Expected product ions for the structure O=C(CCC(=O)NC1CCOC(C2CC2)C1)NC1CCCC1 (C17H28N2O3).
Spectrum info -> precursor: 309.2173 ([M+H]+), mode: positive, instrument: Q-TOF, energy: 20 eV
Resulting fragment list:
Tall:
107.086 / 168.103 / 309.218
Medium:
79.055 / 81.070 / 125.097 / 185.129 / 224.128
